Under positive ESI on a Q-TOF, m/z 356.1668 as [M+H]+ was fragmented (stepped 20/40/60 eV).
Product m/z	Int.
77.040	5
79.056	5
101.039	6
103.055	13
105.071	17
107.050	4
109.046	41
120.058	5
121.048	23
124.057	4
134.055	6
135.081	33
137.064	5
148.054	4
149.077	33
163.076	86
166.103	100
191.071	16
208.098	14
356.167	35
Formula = C21H22FNO3
Smiles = COc1ccc2c(c1)CC(C(=O)NCC1(c3ccc(F)cc3)CC1)CO2
